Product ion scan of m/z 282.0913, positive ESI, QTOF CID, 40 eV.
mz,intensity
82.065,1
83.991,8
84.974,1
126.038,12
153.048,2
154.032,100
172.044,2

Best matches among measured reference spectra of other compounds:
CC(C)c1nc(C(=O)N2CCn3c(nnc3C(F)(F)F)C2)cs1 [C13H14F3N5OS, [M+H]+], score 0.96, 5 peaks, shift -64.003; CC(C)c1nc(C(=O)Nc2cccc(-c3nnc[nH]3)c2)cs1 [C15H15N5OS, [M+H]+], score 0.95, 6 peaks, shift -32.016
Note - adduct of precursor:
[M+H]+
Calculate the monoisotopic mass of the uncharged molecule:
281.0834
Predicted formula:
C12H15N3O3S
Assign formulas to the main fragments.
154.032 C7H8NOS+; 126.038 C6H8NS+; 83.991 C3H2NS+
Candidate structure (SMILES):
CC(C)c1nc(C(=O)NC2CCC(=O)NC2=O)cs1
